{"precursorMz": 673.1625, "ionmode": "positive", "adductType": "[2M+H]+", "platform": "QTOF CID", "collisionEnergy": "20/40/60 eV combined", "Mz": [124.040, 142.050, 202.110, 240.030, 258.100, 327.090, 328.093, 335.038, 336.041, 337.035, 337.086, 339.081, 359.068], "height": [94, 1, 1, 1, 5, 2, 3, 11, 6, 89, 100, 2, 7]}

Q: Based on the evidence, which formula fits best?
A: C15H16N2O5S
Q: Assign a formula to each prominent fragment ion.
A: 124.040 C6H6NO2+
Q: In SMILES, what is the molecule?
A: CCc1ocnc1C(=O)N1CCOc2ccc(S(C)(=O)=O)cc21
